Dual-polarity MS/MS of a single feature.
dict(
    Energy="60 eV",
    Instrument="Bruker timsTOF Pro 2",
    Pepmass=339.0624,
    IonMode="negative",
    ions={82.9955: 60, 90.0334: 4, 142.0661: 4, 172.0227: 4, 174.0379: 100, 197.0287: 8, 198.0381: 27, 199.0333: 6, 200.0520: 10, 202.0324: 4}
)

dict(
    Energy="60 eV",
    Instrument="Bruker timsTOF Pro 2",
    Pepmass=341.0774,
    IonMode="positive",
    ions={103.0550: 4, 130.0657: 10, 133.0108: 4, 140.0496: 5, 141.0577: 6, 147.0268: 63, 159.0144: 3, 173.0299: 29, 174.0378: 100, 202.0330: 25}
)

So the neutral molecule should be 340.0697 from 339.0624 as [M-H]-, 340.0701 from 341.0774 as [M+H]+.
formula: C15H14F2N2O3S
fragments: from the [M+H]+ precursor, 173.0299 C10H7NS+
name: 4,4-difluoro-2-{[2-methyl-6-(thiophen-2-yl)pyridin-3-yl]formamido}butanoic acid
smiles: Cc1nc(-c2cccs2)ccc1C(=O)NC(CC(F)F)C(=O)O
